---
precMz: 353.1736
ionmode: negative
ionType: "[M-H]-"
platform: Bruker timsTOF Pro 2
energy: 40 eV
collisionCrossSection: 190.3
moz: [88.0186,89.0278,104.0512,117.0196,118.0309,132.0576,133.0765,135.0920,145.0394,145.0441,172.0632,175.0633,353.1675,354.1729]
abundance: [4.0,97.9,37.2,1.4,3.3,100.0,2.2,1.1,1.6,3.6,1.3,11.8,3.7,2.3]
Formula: C18H22N6O2
Smiles: Cn1nccc1C1OCCCC1CNC(=O)c1ccc2nnn(C)c2c1
